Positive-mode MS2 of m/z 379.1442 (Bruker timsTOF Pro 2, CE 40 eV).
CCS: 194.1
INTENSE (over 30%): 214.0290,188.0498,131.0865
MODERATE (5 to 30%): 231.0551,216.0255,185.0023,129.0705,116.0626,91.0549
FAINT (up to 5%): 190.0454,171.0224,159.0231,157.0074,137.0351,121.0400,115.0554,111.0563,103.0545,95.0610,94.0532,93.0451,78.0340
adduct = [M+H]+
candidate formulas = C17H22N4O4S (+2.0 ppm), C15H27N2O5PS (-2.4 ppm), C15H24FN2O6P (+3.5 ppm), C14H23F5N2O2S (-8.2 ppm), C12H27ClN2O9 (-9.5 ppm); 124 CHNOPSFCl formulas within 10 ppm
formula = C17H22N4O4S
precursor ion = C17H23N4O4S+
fragments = 131.0865 C10H11+; 129.0705 C10H9+; 91.0549 C7H7+
groups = alcohol, sulfonamide, urea, benzene ring, pyridine
smiles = CNS(=O)(=O)c1ccc(NC(=O)NC(CCCO)c2ccccc2)nc1
